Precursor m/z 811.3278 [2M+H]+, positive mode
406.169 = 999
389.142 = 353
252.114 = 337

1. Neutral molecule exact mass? 405.1601
2. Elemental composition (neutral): C22H20FN5O2
3. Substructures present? amide; nitrile; benzene ring; pyrazole; aryl fluoride
4. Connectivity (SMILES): Cc1ccc(-c2nn(CCC#N)cc2C(=O)Nc2ccc(F)c(C(N)=O)c2)cc1C
5. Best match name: N-(3-carbamoyl-4-fluorophenyl)-1-(2-cyanoethyl)-3-(3,4-dimethylphenyl)-1H-pyrazole-4-carboxamide
6. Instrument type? Bruker timsTOF Pro 2
7. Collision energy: 40 eV
8. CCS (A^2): 278.2
